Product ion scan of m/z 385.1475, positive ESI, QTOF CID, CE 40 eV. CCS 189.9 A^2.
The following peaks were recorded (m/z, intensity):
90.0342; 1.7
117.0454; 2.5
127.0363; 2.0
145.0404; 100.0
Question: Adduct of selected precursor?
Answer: [M+H]+
Question: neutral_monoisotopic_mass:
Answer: 384.1398
Question: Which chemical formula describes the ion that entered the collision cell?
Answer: C20H19F2N4O2+
Question: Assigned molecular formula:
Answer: C20H18F2N4O2
Question: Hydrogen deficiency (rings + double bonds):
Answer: 13
Question: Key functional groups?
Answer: amide, lactam, benzene ring, pyridine, pyrazole, aryl fluoride
Question: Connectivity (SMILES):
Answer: O=C(NC1CCCN(Cc2ccc(F)cc2F)C1=O)c1cnn2ccccc12
